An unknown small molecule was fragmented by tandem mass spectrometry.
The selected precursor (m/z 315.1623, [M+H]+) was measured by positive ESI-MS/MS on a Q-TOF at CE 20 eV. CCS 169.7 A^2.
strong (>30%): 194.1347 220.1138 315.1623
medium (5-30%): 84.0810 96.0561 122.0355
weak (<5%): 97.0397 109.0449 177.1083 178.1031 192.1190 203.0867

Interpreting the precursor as [M+H]+ gives M = 315.1623 - 1.0073, i.e. 314.1550 Da.
formula_candidates=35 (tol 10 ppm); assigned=C17H19FN4O; error=+2.3 ppm; rdbe=10
Product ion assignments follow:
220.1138 C13H15FNO+, loss of C4H5N3
194.1347 C12H17FN+, loss of C5H3N3O
122.0355 C5H4N3O+, loss of C12H16FN
109.0449 C7H6F+, loss of C10H14N4O; fluorobenzyl
96.0561 C4H6N3+, loss of C13H14FNO
84.0810 C5H10N+, loss of C12H10FN3O
Interpreted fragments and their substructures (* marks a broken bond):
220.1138 *C(=O)N1CCCC1(C)Cc1ccc(F)cc1
194.1347 *N1CCCC1(C)Cc1ccc(F)cc1
122.0355 *C(=O)Nc1ccnnc1
109.0449 *Cc1ccc(F)cc1
Best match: 2-[(4-fluorophenyl)methyl]-2-methyl-N-(pyridazin-4-yl)pyrrolidine-1-carboxamide (C17H19FN4O), SMILES CC1(Cc2ccc(F)cc2)CCCN1C(=O)Nc1ccnnc1
